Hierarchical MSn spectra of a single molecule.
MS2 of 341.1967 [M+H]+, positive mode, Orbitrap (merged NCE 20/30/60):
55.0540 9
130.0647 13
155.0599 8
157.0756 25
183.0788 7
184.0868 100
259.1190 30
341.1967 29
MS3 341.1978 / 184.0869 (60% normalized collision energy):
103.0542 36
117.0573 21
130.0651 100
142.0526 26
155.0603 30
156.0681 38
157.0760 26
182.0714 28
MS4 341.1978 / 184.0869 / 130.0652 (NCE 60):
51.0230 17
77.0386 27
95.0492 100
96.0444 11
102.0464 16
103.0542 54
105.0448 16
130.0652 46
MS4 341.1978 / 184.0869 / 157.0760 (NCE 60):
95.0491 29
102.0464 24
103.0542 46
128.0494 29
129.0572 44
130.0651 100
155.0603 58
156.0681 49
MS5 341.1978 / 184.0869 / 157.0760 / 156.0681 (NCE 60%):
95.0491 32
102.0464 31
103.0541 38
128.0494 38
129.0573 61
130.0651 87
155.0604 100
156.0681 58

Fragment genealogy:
C19H25N4O2+, minus C8H15NO2 gives C11H10N3+, minus C2H2N2 gives C9H8N+
C19H25N4O2+, minus C8H15NO2 gives C11H10N3+, minus CHN gives C10H9N2+, minus H gives C10H8N2+
Formula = C19H24N4O2
Smiles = O=C(COC1CCCCC1)N1CCc2[nH]cnc2C1c1cccnc1
